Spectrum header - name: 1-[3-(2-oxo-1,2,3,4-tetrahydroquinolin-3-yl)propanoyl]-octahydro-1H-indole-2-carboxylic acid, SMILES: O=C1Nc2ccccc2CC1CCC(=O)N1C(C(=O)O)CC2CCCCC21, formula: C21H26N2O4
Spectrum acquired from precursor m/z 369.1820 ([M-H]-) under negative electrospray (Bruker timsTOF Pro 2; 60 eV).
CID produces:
ProductMz;int;Annotation
144.045;0.10;C9H6NO-
146.060;0.05;C9H8NO-
158.061;0.08;C10H8NO-
168.103;1.00;C9H14NO2-
Collision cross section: 190.3
